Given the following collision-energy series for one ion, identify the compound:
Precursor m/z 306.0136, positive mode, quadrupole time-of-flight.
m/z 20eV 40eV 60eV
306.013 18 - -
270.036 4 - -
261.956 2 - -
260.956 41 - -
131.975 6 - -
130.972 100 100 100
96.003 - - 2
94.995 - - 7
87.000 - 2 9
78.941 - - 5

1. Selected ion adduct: [M+H]+
2. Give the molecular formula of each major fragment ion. 260.956 C8H6ClN2O2S2+; 130.972 C5H4ClS+
3. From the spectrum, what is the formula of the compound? C10H12ClN3O2S2
4. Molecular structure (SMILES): Clc1ccc(Cn2cc(S(=O)(=O)N(C)C)cn2)s1
